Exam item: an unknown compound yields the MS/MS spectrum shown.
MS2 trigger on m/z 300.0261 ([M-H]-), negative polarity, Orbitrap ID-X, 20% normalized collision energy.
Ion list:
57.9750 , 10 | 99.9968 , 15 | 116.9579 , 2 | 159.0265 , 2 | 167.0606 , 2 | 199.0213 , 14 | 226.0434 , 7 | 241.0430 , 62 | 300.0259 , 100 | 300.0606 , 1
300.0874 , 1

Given [M-H]-, one obtains M = 300.0261 + 1.0073 = 301.0334 Da.
Considering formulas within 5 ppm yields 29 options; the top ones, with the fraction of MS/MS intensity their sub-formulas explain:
C12H13FNO3PS -1.3 ppm, 98%
C13H13ClFNO2S -1.9 ppm, 98%
C14H11N3OS2 -3.2 ppm, 100%
C7H16N3O4PS2 +4.6 ppm, 100%
Tied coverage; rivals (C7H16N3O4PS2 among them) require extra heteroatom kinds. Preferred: C14H11N3OS2, -3.2 ppm, RDBE 11.
Candidate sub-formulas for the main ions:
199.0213 C12H7OS-, loss of C2H3N3S
99.9968 C2H2N3S-, loss of C12H8OS
57.9750 CNS-, loss of C13H10N2OS
Annotated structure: 2-(2-naphthylsulfanyl)-N-(1,3,4-thiadiazol-2-yl)acetamide (C14H11N3OS2), c1cccc2cc(SCC(=O)Nc3nncs3)ccc12
